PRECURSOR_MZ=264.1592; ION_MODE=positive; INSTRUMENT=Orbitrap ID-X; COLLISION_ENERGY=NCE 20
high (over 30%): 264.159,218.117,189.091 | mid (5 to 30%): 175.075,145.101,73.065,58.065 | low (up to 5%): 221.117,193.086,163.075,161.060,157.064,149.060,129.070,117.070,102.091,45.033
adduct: [M+H]+
neutral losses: C2H6O (ethanol) to 218.117
formula: C15H21NO3
groups: ester; methoxy; secondary amine; benzene ring; piperidine
smiles: CCOC1CCNC(c2ccc(C(=O)OC)cc2)C1
